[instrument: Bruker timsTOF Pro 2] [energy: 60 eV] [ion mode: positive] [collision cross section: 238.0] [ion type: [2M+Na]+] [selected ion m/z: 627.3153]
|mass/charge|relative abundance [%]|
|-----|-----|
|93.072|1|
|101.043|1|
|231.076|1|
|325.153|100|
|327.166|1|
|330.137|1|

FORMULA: C17H22N2O3
FRAGMENTS: 325.153 C17H22N2NaO3+
SMILES: O=C(NC(C1CC1)C1CC1)C1CC(=O)N(Cc2ccco2)C1
